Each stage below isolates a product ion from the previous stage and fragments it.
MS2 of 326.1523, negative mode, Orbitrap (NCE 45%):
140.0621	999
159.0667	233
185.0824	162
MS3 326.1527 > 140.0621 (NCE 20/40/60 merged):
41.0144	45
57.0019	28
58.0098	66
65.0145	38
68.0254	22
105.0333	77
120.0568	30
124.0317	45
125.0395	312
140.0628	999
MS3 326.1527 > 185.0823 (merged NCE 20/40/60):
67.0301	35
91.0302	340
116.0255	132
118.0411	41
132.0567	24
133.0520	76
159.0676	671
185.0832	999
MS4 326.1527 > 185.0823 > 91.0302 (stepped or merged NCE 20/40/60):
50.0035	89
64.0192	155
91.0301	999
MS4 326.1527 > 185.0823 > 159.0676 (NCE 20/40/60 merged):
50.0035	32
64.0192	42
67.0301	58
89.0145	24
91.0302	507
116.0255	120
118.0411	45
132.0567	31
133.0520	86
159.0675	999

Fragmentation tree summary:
C16H17FN7- -(C10H10N4)-> C6H7FN3-
C16H17FN7- -(C6H8FN3)-> C10H9N4- -(C5H6N2)-> C5H3N2-
C16H17FN7- -(C6H8FN3)-> C10H9N4- -(C2H2)-> C8H7N4-
Give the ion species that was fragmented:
[M-H]-
Q: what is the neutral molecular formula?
C16H18FN7
Connectivity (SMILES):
CCc1ncnc(N2CCN(c3ncnc4cc[nH]c34)CC2)c1F
